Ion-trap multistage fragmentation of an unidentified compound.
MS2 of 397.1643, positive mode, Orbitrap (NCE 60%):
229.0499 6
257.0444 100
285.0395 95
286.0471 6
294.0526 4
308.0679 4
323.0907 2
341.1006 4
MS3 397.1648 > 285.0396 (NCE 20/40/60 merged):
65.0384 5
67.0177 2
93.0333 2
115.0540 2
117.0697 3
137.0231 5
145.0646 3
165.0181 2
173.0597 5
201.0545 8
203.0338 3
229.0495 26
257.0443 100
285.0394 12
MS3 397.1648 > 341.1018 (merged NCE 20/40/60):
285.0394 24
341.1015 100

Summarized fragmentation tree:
C23H25O6+ -(C8H16)-> C15H9O6+
C23H25O6+ -(C4H8)-> C19H17O6+
Question: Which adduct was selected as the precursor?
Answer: [M+H-H2O]+
Question: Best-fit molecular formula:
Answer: C23H26O7
Question: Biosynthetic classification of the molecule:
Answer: Shikimates and Phenylpropanoids; Xanthones; Plant xanthones
Question: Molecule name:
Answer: Garcinone C
Question: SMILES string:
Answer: CC(C)(O)CCc1c(O)c(O)cc2oc3cc(O)c(CC=C(C)C)c(O)c3c(=O)c12
Question: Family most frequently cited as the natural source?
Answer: Clusiaceae
